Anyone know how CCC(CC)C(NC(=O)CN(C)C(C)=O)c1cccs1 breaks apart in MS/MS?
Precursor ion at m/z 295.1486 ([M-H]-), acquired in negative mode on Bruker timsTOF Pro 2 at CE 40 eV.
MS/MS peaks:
faint (below 5%): 148.0809
moderate (5-30%): 169.1363 [C9H17N2O-], 180.0460
intense (above 30% of base peak): 82.9954 [C4H3S-]
